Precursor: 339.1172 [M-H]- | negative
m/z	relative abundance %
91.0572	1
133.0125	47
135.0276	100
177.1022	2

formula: C19H20N2O2S
rdbe: 11
smiles: Cc1cccc(C(=O)NCCNC(=O)C2CSc3ccccc32)c1
instrument: Bruker timsTOF Pro 2
collision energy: 60 eV
ccs: 180.5
